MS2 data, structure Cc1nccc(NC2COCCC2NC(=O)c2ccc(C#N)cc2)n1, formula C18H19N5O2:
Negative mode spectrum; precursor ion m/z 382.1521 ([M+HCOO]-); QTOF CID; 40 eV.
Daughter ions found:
336.1467,1000
233.1046,908
102.0342,425
108.0575,134
197.0685,64
108.0543,34
160.0844,31
